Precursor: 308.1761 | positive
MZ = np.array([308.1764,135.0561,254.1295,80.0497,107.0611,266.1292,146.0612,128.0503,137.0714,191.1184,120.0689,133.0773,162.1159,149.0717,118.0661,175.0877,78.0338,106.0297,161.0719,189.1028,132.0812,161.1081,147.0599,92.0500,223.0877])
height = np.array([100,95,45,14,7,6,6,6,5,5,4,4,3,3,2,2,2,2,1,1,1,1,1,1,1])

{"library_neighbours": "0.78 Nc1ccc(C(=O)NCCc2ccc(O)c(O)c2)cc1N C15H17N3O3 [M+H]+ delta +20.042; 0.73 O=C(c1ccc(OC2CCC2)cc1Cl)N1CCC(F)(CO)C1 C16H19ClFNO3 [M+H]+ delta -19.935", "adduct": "[M+H]+", "formula": "C19H21N3O", "fragments": "266.1292 C16H16N3O+; 254.1295 C15H16N3O+; 135.0561 C7H7N2O+; 107.0611 C6H7N2+; 80.0497 C5H6N+", "groups": "amide, benzene ring, pyridine", "smiles": "CN(CC1CC1)c1ccc(C(=O)N2CCc3ccccc32)cn1", "instrument": "Bruker timsTOF Pro 2", "collision_energy": "stepped 20/40/60 eV", "ccs": "179.6"}
